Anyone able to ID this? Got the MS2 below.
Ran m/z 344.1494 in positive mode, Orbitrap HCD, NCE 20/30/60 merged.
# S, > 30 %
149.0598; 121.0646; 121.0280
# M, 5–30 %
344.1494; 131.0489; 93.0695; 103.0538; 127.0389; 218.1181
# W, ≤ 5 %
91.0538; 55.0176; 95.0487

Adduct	[M+H]+
Neutral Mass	343.1420
Precursor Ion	C19H22NO5+
Fragments	149.0598 C9H9O2+, 121.0646 C8H9O+, 121.0280 C7H5O2+
Formula	C19H21NO5
Rdbe	10
Groups	amide, benzene ring, pyrrolidine
Smiles	CCOc1ccccc1C(=O)N1CCC(Oc2cc(C)oc(=O)c2)C1
